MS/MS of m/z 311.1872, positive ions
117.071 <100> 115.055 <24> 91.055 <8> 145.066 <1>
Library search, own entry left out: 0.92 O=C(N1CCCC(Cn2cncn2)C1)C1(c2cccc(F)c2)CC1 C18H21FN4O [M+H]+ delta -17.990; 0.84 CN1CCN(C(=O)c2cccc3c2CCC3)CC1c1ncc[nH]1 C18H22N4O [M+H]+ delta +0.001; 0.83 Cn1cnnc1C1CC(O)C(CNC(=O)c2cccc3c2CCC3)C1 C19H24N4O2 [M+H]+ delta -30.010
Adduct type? [M+H]+
Enter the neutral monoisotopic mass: 310.1794
Elemental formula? C18H22N4O
The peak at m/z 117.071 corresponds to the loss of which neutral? C9H14N4O
Suggested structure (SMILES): O=C(N1CCCC(Cn2cncn2)C1)C1(c2ccccc2)CC1
Library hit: 1-(1-phenylcyclopropanecarbonyl)-3-[(1H-1,2,4-triazol-1-yl)methyl]piperidine
Instrument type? Bruker timsTOF Pro 2
Which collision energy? 40 eV
CCS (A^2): 172.8
